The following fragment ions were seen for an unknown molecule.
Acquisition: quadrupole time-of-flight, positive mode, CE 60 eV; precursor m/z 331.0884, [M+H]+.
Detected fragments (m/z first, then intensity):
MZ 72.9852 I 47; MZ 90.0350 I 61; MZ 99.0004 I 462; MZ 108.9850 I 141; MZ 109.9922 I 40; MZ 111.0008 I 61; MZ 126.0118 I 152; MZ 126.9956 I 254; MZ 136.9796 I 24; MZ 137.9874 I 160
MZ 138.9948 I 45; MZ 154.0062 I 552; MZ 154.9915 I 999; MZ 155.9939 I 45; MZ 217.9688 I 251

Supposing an [M+H]+ ion, M works out to 331.0884 - 1.0073 = 330.0811 Da.
formula_candidates=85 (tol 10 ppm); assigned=C14H19ClN2O3S; error=+1.9 ppm; rdbe=6
Diagnostic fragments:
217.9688 C7H5ClNO3S+, loss of C7H15N
154.0062 C7H5ClNO+, loss of C7H15NO2S
138.9948 C7H4ClO+, loss of C7H16N2O2S
137.9874 C7H3ClO+, loss of C7H17N2O2S
126.0118 C6H5ClN+, loss of C8H15NO3S
Possible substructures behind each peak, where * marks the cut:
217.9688 *C(=O)c1ccc(S(N)(=O)=O)cc1Cl
154.0062 *NC(=O)c1ccc(*)cc1Cl
138.9948 *C(=O)c1ccc(*)cc1Cl
137.9874 *C(=O)c1ccc(*)cc1Cl
Final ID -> CC(C)C1(CNC(=O)c2ccc(S(N)(=O)=O)cc2Cl)CC1 | C14H19ClN2O3S
